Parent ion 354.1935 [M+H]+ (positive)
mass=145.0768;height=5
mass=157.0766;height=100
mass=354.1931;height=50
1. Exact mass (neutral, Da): 353.1852
2. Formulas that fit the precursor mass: C15H31NO6S (-2.8 ppm), C19H23N5O2 (+3.0 ppm), C16H27ClF3N3 (+4.7 ppm); 34 CHNOPSFCl formulas within 10 ppm
3. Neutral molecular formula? C19H23N5O2
4. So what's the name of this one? (3S,4S)-4-[(1-ethyl-1H-pyrazol-4-yl)oxy]-N-[(1-phenyl-1H-imidazol-2-yl)methyl]oxolan-3-amine
5. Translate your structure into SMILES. n1cc(OC2COCC2NCc2nccn2-c2ccccc2)cn1CC
6. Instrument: Bruker timsTOF Pro 2
7. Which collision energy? 20 eV
8. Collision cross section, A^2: 187.6
